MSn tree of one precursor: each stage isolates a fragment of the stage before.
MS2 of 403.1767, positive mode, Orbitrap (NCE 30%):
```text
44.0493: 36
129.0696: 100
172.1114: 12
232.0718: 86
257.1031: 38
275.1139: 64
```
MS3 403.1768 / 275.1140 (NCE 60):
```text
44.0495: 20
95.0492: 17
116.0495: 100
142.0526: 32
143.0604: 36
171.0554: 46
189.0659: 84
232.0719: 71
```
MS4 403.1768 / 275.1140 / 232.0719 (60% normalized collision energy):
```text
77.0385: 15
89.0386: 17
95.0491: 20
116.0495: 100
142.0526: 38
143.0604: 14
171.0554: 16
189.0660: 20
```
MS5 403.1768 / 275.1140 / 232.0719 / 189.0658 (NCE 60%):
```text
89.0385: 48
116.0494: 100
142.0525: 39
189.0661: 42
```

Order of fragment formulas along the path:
C23H23N4O3+, minus C10H8 gives C13H15N4O3+, minus C2H5N gives C11H10N3O3+, minus CHNO gives C10H9N2O2+
{"adduct": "[M+H]+", "formula": "C23H22N4O3", "smiles": "NC(=O)c1cc(C(=O)N2CCOC3(CCc4ccccc43)C2)nn1-c1ccccc1"}
